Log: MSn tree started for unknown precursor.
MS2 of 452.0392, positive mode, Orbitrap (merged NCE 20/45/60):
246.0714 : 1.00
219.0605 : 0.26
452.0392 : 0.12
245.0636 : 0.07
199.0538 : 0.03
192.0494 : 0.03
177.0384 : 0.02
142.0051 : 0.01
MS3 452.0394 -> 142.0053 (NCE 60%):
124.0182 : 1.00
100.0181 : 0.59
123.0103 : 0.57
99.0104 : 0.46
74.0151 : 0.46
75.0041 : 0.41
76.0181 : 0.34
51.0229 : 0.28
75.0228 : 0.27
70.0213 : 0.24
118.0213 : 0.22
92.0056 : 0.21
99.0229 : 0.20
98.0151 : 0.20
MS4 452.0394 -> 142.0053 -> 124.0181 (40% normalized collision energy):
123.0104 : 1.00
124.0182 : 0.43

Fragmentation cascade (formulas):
C18H13ClF2N5O3S+ -(C12H8F2N4O2S)-> C6H5ClNO+
1. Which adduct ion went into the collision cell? [M+H]+
2. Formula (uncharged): C18H12ClF2N5O3S
3. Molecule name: GCN2iB
4. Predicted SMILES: COc1ncc(Cl)cc1S(=O)(=O)Nc1ccc(F)c(C#Cc2cnc(N)nc2)c1F
